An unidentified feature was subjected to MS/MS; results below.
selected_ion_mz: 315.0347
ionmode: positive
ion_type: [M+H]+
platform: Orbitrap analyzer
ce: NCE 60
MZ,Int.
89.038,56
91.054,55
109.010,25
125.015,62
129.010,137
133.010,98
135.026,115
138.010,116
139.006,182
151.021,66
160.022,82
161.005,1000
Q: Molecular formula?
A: C16H11ClN2OS
Q: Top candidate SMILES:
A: O=C(NN=Cc1cccc(Cl)c1)c1csc2ccccc12
